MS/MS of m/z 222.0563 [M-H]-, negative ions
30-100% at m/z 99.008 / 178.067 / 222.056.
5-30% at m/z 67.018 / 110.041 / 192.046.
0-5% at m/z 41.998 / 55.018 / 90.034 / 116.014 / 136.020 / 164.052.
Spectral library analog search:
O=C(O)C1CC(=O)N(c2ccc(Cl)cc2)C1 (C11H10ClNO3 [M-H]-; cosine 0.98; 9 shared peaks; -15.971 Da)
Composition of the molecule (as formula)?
C11H10FNO3
Formula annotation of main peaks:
192.046 C10H7FNO2-; 178.067 C10H9FNO-; 110.041 C6H5FN-; 99.008 C4H3O3-; 90.034 C6H4N-; 67.018 C4H3O-; 55.018 C3H3O-
Telltale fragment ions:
41.998 = cyanate
Structure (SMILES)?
O=C(O)C1CC(=O)N(c2cccc(F)c2)C1
Compound:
1-(3-fluorophenyl)-5-oxopyrrolidine-3-carboxylic acid
Which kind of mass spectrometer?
Orbitrap ID-X
Which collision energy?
stepped or merged NCE 20/30/60
